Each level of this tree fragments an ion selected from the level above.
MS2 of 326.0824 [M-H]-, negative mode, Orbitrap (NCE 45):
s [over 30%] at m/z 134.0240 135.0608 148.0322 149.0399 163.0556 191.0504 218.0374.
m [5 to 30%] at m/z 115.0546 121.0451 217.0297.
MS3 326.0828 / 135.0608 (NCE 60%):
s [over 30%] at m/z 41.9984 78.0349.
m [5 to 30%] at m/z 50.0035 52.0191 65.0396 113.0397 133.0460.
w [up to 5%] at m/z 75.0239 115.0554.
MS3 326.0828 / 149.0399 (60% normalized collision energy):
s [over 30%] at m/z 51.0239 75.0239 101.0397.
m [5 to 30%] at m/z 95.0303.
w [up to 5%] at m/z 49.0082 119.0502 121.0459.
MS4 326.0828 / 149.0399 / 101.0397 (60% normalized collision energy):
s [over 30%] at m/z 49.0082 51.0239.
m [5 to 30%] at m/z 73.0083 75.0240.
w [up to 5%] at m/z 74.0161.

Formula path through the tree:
C18H13FNO4-, minus C9H5NO4 gives C9H8F-
1. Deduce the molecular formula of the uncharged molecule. C18H14FNO4
2. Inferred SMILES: CC(=O)C1=C(O)C(=O)N(c2ccc(O)cc2)C1c1cccc(F)c1
